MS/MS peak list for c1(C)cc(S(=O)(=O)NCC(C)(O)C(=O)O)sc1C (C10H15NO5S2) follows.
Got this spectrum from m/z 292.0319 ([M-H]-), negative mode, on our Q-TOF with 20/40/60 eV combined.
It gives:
[77.9657,239], [111.0273,55], [190.0005,1000], [292.0323,328]
Collision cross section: 162.1
